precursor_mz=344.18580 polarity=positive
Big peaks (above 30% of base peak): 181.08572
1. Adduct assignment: [M+H]+
2. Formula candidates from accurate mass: C11H27FN5O4P (+0.2 ppm), C20H25NO4 (+0.5 ppm), C13H25N7O2S (-1.5 ppm), C13H31ClN3O3P (-1.8 ppm), C15H26ClN5O2 (+3.0 ppm); 19 CHNOPSFCl formulas within 5 ppm
3. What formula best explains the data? C20H25NO4
4. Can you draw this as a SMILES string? c12ccccc1CCOC2CNCc1cc(OC)c(OC)cc1OC
5. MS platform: Orbitrap ID-X
6. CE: NCE 20%
